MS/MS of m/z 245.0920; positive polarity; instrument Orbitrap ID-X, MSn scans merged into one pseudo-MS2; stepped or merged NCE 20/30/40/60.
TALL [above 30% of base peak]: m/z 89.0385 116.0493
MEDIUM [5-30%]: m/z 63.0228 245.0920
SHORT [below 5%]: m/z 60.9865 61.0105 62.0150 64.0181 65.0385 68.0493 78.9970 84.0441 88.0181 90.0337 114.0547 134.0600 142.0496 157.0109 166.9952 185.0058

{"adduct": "[M+H]+", "neutral_mass": "244.0848", "formula": "C13H12N2O3", "fragments": "116.0493 C8H6N+, 89.0385 C7H5+, 64.0181 C4H2N+", "groups": "carboxylic acid; lactam; nitrile; benzene ring", "smiles": "N#Cc1cccc(CN2C(=O)CCC2C(=O)O)c1"}
